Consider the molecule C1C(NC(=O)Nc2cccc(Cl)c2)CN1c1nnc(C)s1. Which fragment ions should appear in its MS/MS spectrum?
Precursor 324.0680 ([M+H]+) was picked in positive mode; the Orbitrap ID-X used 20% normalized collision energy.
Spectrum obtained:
strong (>30%): 171.069 197.049 324.068
medium (5-30%): 154.043
